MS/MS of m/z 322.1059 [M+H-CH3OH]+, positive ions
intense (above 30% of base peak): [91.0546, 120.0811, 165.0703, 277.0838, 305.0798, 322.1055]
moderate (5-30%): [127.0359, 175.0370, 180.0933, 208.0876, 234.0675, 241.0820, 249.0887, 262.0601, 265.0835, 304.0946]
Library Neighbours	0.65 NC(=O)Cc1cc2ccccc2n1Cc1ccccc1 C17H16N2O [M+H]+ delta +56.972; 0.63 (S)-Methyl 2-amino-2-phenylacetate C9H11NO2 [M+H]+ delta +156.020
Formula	C18H18F3NO3
Precursor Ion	C17H15F3NO2+
Fragments	305.0798 C17H12F3O2+; 175.0370 C8H6F3O+; 127.0359 C7H5F2+; 120.0811 C8H10N+; 91.0546 C7H7+
Neutral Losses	H3N (ammonia) to 305.0798
Rdbe	9
Groups	amide, methoxy, benzene ring, trifluoromethyl
Smiles	COCc1cccc(CNC(=O)COc2ccc(C(F)(F)F)cc2)c1
Instrument	Bruker timsTOF Pro 2
Collision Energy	20/40/60 eV combined
Ccs	169.4
